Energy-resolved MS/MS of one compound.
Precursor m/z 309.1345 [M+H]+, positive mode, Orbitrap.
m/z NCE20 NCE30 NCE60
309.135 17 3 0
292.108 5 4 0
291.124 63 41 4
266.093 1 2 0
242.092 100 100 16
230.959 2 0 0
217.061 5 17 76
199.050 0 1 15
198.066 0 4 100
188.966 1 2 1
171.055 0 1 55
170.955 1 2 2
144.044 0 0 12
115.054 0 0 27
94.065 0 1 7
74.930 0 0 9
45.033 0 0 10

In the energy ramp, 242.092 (C13H12N3O2+) starts as the base peak and 198.066 (C11H8N3O+) ends as it.
{"formula": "C17H16N4O2", "smiles": "O=C(NCCn1cccc1)c1[nH]nc2c1COc1ccccc1-2"}
